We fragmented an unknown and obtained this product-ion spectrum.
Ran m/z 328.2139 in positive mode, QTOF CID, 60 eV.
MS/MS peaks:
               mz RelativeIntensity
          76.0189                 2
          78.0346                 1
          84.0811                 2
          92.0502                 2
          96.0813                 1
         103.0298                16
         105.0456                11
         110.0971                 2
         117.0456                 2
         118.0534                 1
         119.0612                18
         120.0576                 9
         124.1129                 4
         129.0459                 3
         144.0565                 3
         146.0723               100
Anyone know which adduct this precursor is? [M+H]+
Monoisotopic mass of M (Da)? 327.2059
Which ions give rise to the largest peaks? 146.0723 C8H8N3+; 120.0576 C6H6N3+; 119.0612 C7H7N2+; 105.0456 C6H5N2+; 103.0298 C6H3N2+
Neutral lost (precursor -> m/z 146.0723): C10H18N2O
Neutral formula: C18H25N5O
What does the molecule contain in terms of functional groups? amide, tertiary amine, aniline nitrogen, nitrile, pyridine, pyrrolidine
Molecular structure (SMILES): O=C(CN(C)c1ccc(C#N)cn1)N1CCCC1C1CCCN1C
